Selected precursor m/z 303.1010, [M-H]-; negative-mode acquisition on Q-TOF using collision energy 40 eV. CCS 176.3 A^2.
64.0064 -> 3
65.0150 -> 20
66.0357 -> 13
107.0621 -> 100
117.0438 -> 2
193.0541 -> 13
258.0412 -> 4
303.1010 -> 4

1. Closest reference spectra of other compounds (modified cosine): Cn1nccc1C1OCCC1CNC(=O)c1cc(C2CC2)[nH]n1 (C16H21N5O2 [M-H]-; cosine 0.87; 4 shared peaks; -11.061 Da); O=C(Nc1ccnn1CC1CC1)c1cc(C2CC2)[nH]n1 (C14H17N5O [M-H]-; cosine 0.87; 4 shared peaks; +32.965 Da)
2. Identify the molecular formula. C15H17ClN4O
3. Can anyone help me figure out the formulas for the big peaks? 258.0412 C13H9ClN3O-; 107.0621 C6H7N2-; 65.0150 C3HN2-
4. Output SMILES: CN(C)c1c(Cl)cccc1NC(=O)c1cc(C2CC2)[nH]n1
